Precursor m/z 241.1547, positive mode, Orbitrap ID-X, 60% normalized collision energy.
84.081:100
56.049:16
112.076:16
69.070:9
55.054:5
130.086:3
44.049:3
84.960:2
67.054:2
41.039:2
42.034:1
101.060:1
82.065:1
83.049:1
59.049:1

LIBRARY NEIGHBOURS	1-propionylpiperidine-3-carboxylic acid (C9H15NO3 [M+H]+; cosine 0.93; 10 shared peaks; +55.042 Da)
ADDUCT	[M+H]+
CANDIDATE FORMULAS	C12H20N2O3 (+0.1 ppm), C6H21N6O2P (+4.4 ppm), C9H21FN2O4 (-4.6 ppm); 5 CHNOPSFCl formulas within 5 ppm
FORMULA	C12H20N2O3
PRECURSOR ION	C12H21N2O3+
SMILES	O=C(O)C1CCCN(C(=O)NC2CCCC2)C1
